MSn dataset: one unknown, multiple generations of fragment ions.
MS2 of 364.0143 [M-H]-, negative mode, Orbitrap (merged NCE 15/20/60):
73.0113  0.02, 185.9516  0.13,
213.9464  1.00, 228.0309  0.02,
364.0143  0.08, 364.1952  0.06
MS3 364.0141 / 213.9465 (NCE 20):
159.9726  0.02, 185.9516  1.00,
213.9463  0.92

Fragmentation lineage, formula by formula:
C17H12Cl2NO4-, minus C9H10O2 gives C8H2Cl2NO2-
Question: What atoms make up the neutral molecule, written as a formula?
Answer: C17H13Cl2NO4
Question: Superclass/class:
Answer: Carbonyl compounds
Question: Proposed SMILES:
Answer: c12c(Cl)ccc(Cl)c1NC(=O)C2(O)CC(=O)c1ccc(OC)cc1
Question: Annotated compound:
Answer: YK-4-279
